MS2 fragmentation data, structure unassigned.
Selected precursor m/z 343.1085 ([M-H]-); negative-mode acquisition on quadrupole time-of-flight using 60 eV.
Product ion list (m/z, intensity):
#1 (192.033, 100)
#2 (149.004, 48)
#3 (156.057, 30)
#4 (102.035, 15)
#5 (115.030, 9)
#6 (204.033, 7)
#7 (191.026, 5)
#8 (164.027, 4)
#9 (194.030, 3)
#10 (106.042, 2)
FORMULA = C16H17ClN6O
SMILES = Cc1cn(C)nc1C(=O)NCCc1nc(-c2ccc(Cl)cc2)n[nH]1
